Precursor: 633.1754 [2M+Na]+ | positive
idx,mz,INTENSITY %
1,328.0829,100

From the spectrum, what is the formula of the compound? C12H19NO6S
Calc. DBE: 4
MS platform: Bruker timsTOF Pro 2
Collision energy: 20 eV
Collision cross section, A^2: 235.9
